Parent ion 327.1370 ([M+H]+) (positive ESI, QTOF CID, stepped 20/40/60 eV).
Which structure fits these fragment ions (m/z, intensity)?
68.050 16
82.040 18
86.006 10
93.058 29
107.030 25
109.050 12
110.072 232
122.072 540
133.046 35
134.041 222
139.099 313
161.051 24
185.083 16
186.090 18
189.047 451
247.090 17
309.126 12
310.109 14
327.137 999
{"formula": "C16H15FN6O", "smiles": "c1(-c2ccc(F)cc2)cc(C(=O)NCc2nnc3n2CCC3)n[nH]1"}
